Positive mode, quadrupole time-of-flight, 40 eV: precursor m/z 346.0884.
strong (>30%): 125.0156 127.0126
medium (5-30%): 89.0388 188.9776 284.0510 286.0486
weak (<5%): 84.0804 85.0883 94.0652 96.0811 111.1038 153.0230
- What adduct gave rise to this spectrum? [M+H]+
- Neutral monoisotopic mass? 345.0802
- What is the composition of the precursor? C15H21ClNO4S+
- Suggest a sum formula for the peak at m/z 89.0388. C7H5+
- Chemical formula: C15H20ClNO4S
- What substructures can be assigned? carboxylic acid; sulfonamide; benzene ring; piperidine; aryl chloride
- Structure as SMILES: N1(S(=O)(=O)c2cc(Cl)ccc2C)CCCC(CCC(=O)O)C1
